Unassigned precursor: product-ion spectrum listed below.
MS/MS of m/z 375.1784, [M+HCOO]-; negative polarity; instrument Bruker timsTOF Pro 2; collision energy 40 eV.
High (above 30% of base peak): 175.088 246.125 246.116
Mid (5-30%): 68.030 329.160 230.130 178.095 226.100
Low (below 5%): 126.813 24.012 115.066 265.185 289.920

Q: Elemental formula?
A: C16H22N6O2
Q: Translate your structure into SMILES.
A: CCNC(=O)c1ccc(N2CCCC(O)(Cn3ccnn3)C2)nc1
